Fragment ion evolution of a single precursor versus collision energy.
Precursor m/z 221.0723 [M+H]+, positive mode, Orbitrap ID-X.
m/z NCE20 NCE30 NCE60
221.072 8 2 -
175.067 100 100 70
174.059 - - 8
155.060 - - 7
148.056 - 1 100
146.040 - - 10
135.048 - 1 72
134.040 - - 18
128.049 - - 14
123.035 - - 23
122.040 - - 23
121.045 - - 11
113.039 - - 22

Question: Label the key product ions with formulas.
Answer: 175.067 C10H8FN2+; 146.040 C9H5FN+; 128.049 C9H6N+
Question: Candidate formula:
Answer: C11H9FN2O2
Question: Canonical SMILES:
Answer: O=C(O)Cc1ccn(-c2ccc(F)cc2)n1
